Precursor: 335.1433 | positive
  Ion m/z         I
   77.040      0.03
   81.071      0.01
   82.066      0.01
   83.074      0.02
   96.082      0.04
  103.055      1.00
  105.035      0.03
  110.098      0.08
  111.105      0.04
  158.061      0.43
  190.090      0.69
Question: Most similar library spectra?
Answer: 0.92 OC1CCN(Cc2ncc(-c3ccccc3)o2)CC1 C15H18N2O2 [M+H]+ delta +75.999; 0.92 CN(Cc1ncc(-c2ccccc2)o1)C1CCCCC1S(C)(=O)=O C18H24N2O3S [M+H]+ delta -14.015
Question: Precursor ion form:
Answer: [M+H]+
Question: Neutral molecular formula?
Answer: C17H22N2O3S
Question: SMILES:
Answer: c1(CN2CCCCC2CS(C)(=O)=O)ncc(-c2ccccc2)o1
Question: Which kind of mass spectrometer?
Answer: Bruker timsTOF Pro 2
Question: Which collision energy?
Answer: 40 eV
Question: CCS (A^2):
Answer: 178.9
